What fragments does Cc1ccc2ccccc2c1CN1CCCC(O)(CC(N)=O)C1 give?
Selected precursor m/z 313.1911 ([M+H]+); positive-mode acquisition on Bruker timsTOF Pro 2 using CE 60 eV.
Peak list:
77.039 6 C6H5+
115.055 29
127.055 33 C10H7+
128.062 29 C10H8+
129.070 28 C10H9+
152.062 10 C12H8+
153.070 50 C12H9+
154.078 32 C12H10+
155.086 100 C12H11+
CCS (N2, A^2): 171.5
